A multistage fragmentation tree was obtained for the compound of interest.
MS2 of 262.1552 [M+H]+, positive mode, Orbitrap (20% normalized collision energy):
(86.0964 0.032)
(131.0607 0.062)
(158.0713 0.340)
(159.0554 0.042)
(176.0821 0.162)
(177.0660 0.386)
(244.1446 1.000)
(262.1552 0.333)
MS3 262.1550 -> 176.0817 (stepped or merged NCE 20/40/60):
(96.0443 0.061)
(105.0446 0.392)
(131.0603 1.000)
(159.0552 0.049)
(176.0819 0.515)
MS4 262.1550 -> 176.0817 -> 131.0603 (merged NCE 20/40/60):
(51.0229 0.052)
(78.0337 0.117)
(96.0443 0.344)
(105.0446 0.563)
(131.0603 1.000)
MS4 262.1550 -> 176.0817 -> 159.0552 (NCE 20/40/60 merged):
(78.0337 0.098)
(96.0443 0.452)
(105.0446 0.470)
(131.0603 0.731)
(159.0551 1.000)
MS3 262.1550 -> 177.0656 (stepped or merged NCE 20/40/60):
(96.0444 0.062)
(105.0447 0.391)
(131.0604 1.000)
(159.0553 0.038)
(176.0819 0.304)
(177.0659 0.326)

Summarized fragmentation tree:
C14H20N3O2+ -(C5H10O)-> C9H10N3O+ -(CH3NO)-> C8H7N2+
C14H20N3O2+ -(C5H10O)-> C9H10N3O+ -(H3N)-> C9H7N2O+
1. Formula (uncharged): C14H19N3O2
2. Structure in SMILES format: CC(O)C(C)(C)NC(=O)Cc1cn2ccccc2n1
